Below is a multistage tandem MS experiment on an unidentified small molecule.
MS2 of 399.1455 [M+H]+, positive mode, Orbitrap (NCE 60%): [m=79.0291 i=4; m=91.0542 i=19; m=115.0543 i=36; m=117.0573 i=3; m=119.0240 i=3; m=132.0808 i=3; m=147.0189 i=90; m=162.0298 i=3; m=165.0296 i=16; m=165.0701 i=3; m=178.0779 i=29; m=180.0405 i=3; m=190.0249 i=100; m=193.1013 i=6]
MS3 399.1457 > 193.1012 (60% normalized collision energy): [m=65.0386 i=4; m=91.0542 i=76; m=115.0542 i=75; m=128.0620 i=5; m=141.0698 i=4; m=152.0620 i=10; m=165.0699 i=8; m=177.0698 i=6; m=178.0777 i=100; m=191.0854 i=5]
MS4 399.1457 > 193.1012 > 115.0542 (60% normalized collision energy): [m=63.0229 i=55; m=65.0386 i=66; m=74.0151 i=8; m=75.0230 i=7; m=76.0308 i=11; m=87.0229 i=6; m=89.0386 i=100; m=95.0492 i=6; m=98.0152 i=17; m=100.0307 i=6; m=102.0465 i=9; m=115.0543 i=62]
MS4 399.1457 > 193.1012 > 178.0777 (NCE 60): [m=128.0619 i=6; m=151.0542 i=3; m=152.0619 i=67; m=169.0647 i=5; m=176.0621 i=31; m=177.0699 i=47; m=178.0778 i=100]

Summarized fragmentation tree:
C23H19N4O3+ -(C8H6N4O3)-> C15H13+ -(C6H6)-> C9H7+
C23H19N4O3+ -(C8H6N4O3)-> C15H13+ -(CH3)-> C14H10+
{"formula": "C23H18N4O3", "smiles": "O=C(c1cnc2[nH]c(=O)[nH]c(=O)c2c1)N1Cc2ccccc2C(c2ccccc2)C1"}
